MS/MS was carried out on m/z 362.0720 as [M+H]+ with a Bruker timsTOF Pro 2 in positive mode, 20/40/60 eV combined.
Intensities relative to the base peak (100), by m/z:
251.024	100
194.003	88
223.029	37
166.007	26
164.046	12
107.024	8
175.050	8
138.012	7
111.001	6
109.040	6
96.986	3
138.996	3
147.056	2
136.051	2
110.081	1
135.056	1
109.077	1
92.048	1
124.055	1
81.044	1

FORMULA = C15H12FN5O3S
SMILES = Cc1nc2c(=O)[nH]c(SCC(=O)Nc3ccc(F)cc3)nc2nc1O
